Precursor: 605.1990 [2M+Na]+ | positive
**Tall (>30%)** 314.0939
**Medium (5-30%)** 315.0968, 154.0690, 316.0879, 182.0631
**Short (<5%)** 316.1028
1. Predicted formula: C14H17N3O2S
2. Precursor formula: C28H34N6NaO4S2+
3. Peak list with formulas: 182.0631 C9H12NOS+; 154.0690 C8H12NS+
4. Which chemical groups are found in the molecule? thiazole
5. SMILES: O=c1sc2c(n1Cc1noc(C3CC3)n1)CCCCC2
6. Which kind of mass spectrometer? Bruker timsTOF Pro 2
7. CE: 60 eV
8. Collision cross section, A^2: 245.8
